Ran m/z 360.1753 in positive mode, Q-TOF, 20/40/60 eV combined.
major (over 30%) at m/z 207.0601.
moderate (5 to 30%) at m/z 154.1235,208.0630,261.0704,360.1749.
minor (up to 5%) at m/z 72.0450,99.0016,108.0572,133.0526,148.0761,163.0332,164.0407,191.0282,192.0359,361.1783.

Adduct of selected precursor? [M+H]+
What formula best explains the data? C19H25N3O2S
Structural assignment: C1CCCCC1NC(=O)CCSc1nccn1-c1cccc(OC)c1
Proper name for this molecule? N-cyclohexyl-3-{[1-(3-methoxyphenyl)-1H-imidazol-2-yl]sulfanyl}propanamide
